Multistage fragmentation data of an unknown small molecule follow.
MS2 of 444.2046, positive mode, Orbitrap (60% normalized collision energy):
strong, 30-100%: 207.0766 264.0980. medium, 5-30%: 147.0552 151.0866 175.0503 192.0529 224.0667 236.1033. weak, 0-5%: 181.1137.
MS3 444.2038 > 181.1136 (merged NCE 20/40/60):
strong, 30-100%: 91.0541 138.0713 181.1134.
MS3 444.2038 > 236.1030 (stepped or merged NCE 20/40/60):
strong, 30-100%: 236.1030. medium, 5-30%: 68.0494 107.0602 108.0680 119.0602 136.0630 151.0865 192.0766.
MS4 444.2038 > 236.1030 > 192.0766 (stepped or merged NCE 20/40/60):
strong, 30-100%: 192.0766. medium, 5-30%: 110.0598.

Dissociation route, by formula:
C22H27FN5O4+ -(C12H13N3O4)-> C10H14FN2+
C22H27FN5O4+ -(C11H13FN2O)-> C11H14N3O3+ -(C2H4O)-> C9H10N3O2+
{"adduct": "[M+H]+", "formula": "C22H26FN5O4", "smiles": "COCCn1c(C(=O)N2CCN(c3ccccc3F)CC2)cc2c(=O)n(C)c(=O)n(C)c21"}
